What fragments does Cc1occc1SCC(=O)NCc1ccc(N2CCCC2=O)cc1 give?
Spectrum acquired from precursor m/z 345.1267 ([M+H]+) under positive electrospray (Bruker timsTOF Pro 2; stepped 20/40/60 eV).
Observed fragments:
> 30 %: 174.092
5–30 %: 106.065, 131.086, 162.092
≤ 5 %: 118.066, 119.074
Ion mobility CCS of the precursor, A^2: 174.9
